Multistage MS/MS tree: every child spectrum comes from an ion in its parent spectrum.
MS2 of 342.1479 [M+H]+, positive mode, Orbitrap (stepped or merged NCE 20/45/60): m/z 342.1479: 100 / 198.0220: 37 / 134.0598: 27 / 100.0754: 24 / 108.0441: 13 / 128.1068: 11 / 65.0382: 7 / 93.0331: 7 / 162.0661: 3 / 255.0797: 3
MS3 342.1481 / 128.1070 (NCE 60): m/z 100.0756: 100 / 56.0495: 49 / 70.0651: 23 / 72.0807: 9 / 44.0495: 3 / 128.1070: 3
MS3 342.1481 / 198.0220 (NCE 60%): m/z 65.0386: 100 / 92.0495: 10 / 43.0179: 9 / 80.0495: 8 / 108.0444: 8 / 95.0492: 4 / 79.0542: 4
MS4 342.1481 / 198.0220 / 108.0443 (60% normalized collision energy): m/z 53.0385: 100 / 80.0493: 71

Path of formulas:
C15H24N3O4S+, minus C8H10N2O3S gives C7H14NO+
C15H24N3O4S+, minus C7H16N2O gives C8H8NO3S+
Formula: C15H23N3O4S
Smiles: CC(=O)Nc1ccc(S(=O)(=O)NCCCN2CCOCC2)cc1
